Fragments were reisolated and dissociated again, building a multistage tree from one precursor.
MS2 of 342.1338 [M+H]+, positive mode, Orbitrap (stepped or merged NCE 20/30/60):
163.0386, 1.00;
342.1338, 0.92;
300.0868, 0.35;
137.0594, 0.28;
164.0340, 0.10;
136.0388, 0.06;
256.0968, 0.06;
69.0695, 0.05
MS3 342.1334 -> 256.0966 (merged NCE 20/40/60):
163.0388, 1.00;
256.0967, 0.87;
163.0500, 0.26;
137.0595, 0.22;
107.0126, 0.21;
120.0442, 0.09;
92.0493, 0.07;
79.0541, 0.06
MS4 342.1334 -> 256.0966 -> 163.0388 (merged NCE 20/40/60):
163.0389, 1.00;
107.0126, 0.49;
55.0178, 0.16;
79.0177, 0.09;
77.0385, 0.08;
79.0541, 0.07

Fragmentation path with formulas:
C19H20NO5+ -(C4H6O2)-> C15H14NO3+ -(C6H7N)-> C9H7O3+
Provide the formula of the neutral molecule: C19H19NO5
Canonical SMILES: CC(C)OC(=O)c1ccc(NC(=O)c2ccc3c(c2)OCCO3)cc1
